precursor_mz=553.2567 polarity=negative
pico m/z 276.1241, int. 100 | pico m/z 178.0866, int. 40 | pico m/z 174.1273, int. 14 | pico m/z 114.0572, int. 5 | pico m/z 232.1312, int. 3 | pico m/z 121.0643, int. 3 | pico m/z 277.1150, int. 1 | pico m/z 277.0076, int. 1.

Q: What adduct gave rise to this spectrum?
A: [2M-H]-
Q: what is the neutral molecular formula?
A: C15H19NO4
Q: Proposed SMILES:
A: Cc1ccc(OCC(=O)N2CCC(C(=O)O)C2)cc1C
Q: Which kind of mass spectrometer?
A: Bruker timsTOF Pro 2
Q: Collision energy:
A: 40 eV
Q: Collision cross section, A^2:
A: 229.0
